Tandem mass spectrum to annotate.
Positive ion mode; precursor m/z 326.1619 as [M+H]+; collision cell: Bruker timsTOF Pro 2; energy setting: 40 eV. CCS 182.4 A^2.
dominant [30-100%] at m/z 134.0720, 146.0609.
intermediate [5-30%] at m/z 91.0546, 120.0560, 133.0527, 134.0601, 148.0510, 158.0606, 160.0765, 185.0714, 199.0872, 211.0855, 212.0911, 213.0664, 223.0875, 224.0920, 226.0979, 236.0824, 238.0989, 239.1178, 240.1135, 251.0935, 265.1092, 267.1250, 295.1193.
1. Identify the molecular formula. C17H19N5O2
2. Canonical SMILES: CNC(=O)c1cc(C)ccc1NCc1cc(-c2cnn(C)c2)no1
3. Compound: N,5-dimethyl-2-({[3-(1-methyl-1H-pyrazol-4-yl)-1,2-oxazol-5-yl]methyl}amino)benzamide
